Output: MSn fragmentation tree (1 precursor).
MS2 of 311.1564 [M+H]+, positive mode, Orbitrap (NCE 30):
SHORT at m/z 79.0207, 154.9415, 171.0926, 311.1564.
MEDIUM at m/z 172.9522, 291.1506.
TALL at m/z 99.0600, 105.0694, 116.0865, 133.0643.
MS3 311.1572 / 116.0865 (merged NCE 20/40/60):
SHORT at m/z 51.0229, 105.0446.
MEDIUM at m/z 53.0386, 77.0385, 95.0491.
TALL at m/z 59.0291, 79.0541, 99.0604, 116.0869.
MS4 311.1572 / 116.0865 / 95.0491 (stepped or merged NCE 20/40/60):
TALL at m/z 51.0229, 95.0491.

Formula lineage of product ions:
C16H21F2N2O2+, minus C10H10FNO2 gives C6H11FN+
FORMULA	C16H20F2N2O2
SMILES	O=C(NCc1ccc2c(c1)COC2)NC1CCC(F)(F)CC1
